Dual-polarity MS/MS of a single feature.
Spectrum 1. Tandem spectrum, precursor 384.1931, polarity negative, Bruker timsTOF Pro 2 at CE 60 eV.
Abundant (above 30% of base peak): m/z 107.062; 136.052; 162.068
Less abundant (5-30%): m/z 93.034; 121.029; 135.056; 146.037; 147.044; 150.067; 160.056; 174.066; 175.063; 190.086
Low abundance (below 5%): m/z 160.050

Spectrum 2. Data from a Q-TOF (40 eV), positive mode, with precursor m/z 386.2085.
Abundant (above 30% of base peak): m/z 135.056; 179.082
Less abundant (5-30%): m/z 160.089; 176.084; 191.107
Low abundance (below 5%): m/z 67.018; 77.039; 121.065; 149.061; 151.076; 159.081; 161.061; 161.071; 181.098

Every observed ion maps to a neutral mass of 385.2004 from 384.1931 as [M-H]-; 385.2012 from 386.2085 as [M+H]+.
{"formula": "C21H27N3O4", "fragments": "from the [M-H]- precursor, 162.068 C8H8N3O-; 146.037 C7H4N3O-; 136.052 C6H6N3O-; 121.029 C7H5O2-; 107.062 C6H7N2-", "smiles": "COc1cc(CC2CN(C(=O)c3n[nH]c4c3CC(C)OC4C)C2)cc(OC)c1"}
